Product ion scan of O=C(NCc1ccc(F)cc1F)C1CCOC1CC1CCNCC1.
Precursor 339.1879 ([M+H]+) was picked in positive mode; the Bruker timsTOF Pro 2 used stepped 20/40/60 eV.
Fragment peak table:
INTENSE (over 30%): m/z 127.036, 339.190
MODERATE (5 to 30%): m/z 110.097, 196.134
FAINT (up to 5%): m/z 79.055, 81.071, 82.066, 93.070, 108.082, 150.128, 168.139, 178.123
